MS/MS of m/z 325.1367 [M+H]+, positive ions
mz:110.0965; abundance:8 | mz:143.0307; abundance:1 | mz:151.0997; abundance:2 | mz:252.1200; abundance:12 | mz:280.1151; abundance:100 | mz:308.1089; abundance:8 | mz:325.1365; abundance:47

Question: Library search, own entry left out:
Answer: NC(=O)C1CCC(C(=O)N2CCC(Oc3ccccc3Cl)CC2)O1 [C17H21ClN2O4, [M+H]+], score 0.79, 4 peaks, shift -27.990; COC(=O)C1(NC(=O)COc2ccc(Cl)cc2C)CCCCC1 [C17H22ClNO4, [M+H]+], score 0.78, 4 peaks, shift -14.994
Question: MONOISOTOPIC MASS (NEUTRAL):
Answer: 324.1285
Question: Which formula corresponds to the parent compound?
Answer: C16H18F2N2O3
Question: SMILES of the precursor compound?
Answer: NC(=O)C12CCCC1CN(C(=O)COc1cc(F)cc(F)c1)C2
Question: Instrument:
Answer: Bruker timsTOF Pro 2
Question: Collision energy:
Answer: 20 eV
Question: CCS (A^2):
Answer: 175.1
